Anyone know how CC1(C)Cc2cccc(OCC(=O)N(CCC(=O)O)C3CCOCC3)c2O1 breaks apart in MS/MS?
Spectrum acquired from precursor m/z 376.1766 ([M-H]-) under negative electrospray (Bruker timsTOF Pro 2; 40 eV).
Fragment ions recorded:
strong (>30%): 163.0763 [C10H11O2-]
medium (5-30%): 172.0978 [C8H14NO3-] 188.1075 [C12H14NO-] 246.1494 [C15H20NO2-]
weak (<5%): 204.1035 [C12H14NO2-]
